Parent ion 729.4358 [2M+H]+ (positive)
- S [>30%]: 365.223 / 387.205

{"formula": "C23H28N2O2", "instrument": "Bruker timsTOF Pro 2", "collision_energy": "20 eV", "ccs": "272.6"}
